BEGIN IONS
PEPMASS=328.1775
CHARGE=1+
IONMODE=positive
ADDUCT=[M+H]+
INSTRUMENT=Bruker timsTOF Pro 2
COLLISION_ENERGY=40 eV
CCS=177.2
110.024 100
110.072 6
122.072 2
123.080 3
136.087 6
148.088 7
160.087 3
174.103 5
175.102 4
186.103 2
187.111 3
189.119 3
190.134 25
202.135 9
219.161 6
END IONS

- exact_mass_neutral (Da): 327.1695
- Which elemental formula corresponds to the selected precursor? C17H22N5O2+
- Which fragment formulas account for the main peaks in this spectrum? 219.161 C12H19N4+; 202.135 C12H16N3+; 190.134 C11H16N3+; 174.103 C10H12N3+; 148.088 C8H10N3+; 136.087 C7H10N3+; 110.072 C5H8N3+; 110.024 C5H4NO2+
- Suggest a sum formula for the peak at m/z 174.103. C10H12N3+
- To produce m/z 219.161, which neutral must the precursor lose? C5H3NO2
- Composition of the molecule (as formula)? C17H21N5O2
- What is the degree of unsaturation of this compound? 10
- Substructure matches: amide, pyrrolidine
- SMILES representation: n1coc(C)c1C(=O)N1CC(c2nc(C3CC3)n[nH]2)C(C2CC2)C1
